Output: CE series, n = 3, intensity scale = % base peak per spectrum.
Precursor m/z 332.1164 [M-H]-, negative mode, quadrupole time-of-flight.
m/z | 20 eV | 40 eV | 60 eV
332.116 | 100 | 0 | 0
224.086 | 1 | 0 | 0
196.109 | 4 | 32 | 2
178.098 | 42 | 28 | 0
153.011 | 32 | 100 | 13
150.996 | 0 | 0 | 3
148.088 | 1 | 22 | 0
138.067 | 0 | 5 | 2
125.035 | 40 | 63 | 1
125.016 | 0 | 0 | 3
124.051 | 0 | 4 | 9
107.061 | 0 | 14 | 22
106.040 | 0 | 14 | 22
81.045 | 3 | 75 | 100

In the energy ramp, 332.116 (C17H19ClN3O2-) starts as the base peak and 81.045 (C4H5N2-) ends as it.
Molecular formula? C17H20ClN3O2. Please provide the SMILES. Cc1[nH]cnc1C(=O)N1CC(c2cccc(Cl)c2)OCC1(C)C.
